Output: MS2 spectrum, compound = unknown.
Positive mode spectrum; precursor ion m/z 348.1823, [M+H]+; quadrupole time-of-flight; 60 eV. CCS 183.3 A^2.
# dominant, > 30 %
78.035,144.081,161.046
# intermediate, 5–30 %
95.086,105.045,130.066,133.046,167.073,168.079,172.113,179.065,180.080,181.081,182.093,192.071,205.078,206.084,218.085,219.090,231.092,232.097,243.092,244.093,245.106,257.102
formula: C20H21N5O
smiles: n1nn(C)c2nccc(C(=O)N3c4ccccc4C4(C)CCCCC34)c12
